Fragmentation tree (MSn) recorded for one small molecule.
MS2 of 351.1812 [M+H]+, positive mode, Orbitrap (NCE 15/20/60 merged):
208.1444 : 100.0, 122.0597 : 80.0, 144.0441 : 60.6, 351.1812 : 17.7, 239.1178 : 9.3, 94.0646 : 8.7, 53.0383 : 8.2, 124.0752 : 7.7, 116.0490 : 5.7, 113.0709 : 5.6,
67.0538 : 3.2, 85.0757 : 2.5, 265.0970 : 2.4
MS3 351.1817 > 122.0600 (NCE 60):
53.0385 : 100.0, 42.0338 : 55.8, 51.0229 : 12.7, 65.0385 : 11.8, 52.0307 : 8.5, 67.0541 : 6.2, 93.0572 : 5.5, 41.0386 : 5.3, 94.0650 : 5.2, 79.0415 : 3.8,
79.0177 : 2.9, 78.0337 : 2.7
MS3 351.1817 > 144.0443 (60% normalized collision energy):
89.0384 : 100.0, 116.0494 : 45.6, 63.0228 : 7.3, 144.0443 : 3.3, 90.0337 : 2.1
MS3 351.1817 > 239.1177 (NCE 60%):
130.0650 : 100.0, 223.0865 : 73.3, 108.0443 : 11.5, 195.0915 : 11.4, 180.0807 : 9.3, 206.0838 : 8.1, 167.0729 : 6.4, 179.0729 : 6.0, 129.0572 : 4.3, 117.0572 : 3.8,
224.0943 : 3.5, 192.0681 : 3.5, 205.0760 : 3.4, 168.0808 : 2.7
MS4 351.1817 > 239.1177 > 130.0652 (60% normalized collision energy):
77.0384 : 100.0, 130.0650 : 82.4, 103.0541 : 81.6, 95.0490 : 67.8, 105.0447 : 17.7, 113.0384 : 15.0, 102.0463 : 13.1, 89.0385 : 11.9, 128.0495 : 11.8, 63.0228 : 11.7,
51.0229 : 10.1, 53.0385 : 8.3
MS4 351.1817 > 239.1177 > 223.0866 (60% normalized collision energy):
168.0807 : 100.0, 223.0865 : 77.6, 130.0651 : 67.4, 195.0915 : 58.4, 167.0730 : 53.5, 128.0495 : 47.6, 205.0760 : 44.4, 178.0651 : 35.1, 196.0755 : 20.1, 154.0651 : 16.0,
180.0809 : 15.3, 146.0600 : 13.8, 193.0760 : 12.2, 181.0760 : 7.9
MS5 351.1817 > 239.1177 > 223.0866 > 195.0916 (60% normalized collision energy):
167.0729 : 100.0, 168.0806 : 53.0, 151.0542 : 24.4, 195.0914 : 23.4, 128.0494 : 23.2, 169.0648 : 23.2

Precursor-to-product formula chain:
C20H23N4O2+ -(C13H15N3O)-> C7H8NO+
C20H23N4O2+ -(C11H17N3O)-> C9H6NO+
1. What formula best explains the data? C20H22N4O2
2. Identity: 3-{4-[(6-METHOXYPYRIDIN-3-YL)METHYL]PIPERAZINE-1-CARBONYL}-1H-INDOLE
3. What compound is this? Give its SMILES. COc1ccc(CN2CCN(C(=O)c3c[nH]c4ccccc34)CC2)cn1
